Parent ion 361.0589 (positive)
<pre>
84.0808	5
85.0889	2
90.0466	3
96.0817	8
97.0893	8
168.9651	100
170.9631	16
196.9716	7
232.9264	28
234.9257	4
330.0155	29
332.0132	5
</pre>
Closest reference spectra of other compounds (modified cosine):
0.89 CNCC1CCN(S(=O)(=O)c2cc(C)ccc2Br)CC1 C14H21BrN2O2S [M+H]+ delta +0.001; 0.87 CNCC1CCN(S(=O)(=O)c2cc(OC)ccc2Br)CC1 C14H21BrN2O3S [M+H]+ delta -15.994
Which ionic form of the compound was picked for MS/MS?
[M+H]+
Neutral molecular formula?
C14H21BrN2O2S
Annotated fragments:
330.0155 C13H17BrNO2S+; 232.9264 C7H6BrO2S+; 168.9651 C7H6Br+; 97.0893 C6H11N+; 96.0817 C6H10N+
SMILES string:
CNCC1CCN(S(=O)(=O)c2cccc(C)c2Br)CC1
MS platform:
Bruker timsTOF Pro 2
Collision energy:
40 eV
Collision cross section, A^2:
167.8
